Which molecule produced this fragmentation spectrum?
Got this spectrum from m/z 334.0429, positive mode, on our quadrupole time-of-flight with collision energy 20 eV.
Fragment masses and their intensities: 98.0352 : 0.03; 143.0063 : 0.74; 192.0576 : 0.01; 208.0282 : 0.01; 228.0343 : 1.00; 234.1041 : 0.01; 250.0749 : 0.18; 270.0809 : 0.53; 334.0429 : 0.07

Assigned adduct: [M+H]+. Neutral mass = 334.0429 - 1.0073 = 333.0356 Da.
Of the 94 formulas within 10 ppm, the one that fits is C12H13ClFN3O3S (+1.8 ppm, RDBE 7).
Peak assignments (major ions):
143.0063 C7H5ClF+, loss of C5H9N3O3S
98.0352 C3H4N3O+, loss of C9H10ClFO2S
Record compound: 5-[(2-chloro-4-fluorophenyl)methanesulfonyl]-4-propyl-4H-1,2,4-triazol-3-ol [C12H13ClFN3O3S] CCCn1c(O)nnc1S(=O)(=O)Cc1ccc(F)cc1Cl
